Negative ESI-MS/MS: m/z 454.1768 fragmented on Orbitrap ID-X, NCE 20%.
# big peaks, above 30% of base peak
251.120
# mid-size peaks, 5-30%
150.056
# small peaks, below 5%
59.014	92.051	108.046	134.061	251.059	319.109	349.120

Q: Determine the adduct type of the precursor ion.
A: [M-H]-
Q: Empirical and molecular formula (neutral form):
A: C27H25N3O4
Q: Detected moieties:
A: amide; benzene ring
Q: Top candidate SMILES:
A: CC(=O)N1CC(C(=O)N2c3ccccc3CCC2C(=O)Nc2ccccc2)Oc2ccccc21
